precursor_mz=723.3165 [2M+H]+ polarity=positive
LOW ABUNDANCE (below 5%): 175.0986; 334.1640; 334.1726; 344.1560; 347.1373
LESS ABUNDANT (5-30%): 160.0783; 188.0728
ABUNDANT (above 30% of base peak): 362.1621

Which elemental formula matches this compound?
C20H19N5O2
Proposed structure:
c1(C(=O)Nc2ccc(-c3nc(C)n[nH]3)cc2)ccc2c(c1)C(C)(C)C(=O)N2
Name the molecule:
3,3-dimethyl-N-[4-(3-methyl-1H-1,2,4-triazol-5-yl)phenyl]-2-oxo-2,3-dihydro-1H-indole-5-carboxamide
Which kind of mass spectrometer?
Bruker timsTOF Pro 2
CE:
60 eV
Collision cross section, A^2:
285.4
